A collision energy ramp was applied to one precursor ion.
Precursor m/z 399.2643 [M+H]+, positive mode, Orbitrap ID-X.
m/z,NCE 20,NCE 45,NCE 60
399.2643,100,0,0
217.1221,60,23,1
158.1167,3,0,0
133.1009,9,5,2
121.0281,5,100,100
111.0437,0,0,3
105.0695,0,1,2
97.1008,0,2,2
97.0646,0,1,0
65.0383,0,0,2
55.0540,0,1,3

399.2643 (C24H35N2O3+) rules the low-energy spectrum, and 121.0281 (C7H5O2+) rules the high-energy one.
Formula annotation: C24H34N2O3
What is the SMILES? O=C(c1ccc(OCC2CCCCC2)cc1)N1CC2(CCNCC2)C2COCC21
